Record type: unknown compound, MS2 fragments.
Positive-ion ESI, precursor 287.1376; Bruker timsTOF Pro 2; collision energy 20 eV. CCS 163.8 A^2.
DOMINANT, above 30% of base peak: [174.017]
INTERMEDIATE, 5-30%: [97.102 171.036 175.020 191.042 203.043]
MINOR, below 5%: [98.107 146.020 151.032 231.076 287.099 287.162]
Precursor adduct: [M+H-H2O]+. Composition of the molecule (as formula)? C14H19F3N2O2. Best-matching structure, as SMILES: CCC(C)(CNC(=O)c1cccnc1C(F)(F)F)C(C)O. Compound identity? N-(2-ethyl-3-hydroxy-2-methylbutyl)-2-(trifluoromethyl)pyridine-3-carboxamide.
